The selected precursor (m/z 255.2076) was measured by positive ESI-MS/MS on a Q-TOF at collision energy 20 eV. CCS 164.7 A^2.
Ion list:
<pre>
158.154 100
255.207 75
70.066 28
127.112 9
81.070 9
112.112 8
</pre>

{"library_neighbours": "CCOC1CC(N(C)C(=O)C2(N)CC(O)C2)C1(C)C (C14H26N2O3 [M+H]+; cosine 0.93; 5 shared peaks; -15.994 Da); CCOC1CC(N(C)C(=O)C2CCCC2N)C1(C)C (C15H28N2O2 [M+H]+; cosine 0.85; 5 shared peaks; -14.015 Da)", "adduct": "[M+H]+", "neutral_mass": "254.1994", "formula": "C14H26N2O2", "fragments": "158.154 C9H20NO+, 127.112 C8H15O+, 70.066 C4H8N+", "smiles": "CCOC1CC(N(C)C(=O)C2CCCN2)C1(C)C"}
